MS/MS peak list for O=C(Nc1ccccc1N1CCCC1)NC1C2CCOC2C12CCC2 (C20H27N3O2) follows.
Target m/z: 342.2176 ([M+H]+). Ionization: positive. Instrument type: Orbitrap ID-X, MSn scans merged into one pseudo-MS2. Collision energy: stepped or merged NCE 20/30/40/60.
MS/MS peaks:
(55.0542; 7.5) [C4H7+]; (65.0385; 36.9) [C5H5+]; (92.0494; 30.1) [C6H6N+]; (119.0604; 100.0) [C7H7N2+]; (121.0761; 10.1) [C7H9N2+]; (147.0553; 51.4) [C8H7N2O+]; (163.1230; 25.4) [C10H15N2+]; (189.1023; 54.5) [C11H13N2O+]
